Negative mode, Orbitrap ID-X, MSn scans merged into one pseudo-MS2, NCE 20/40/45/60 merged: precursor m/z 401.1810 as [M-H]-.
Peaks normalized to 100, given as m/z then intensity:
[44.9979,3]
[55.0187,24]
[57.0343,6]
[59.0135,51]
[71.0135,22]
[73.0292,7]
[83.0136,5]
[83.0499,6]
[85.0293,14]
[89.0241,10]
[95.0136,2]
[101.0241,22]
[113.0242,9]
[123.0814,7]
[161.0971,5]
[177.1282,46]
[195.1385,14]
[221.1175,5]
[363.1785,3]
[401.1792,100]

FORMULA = C19H30O9
DIAGNOSTIC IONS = 113.0242 = hexuronic-acid or hexose ring fragment, 59.0135 = acetate or sugar cross-ring ion
NP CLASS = Terpenoids; Apocarotenoids; Megastigmanes
SMILES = CC(CCC1C(C(=O)O)=CC(=O)CC1(C)C)OC1OC(CO)C(O)C(O)C1O
REPORTED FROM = Ornithogalum umbellatum
